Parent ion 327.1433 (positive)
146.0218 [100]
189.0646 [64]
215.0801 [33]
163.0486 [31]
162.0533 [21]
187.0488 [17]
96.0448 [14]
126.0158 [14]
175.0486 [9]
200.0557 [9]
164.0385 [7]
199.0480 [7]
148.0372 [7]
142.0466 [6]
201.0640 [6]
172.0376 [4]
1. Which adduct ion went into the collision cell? [M+H]+
2. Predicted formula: C15H17F3N4O
3. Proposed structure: Cc1cc(CN2CCN(c3ccc(C(F)(F)F)cn3)CC2)on1
4. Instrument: Bruker timsTOF Pro 2
5. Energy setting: 60 eV
6. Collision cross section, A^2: 172.7
